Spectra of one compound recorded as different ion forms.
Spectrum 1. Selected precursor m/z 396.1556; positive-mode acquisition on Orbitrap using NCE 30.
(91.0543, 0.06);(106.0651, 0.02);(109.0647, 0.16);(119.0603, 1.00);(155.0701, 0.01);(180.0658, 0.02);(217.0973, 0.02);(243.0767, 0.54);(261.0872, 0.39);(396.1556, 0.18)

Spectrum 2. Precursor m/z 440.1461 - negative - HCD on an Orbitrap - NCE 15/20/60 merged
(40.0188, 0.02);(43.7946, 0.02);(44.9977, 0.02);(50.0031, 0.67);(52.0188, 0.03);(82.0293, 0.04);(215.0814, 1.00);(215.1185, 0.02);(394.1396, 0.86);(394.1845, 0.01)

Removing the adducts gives 395.1483 from 396.1556 as [M+H]+, 395.1479 from 440.1461 as [M+HCOO]-.
Question: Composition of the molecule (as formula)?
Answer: C21H21N3O5
Question: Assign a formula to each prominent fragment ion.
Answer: from the [M+H]+ precursor, 243.0767 C13H11N2O3+, 109.0647 C7H9O+, 91.0543 C7H7+
Question: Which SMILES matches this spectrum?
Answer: Cc1ccc(-n2nc(C(=O)Nc3cc(OC)cc(OC)c3)c(OC)cc2=O)cc1
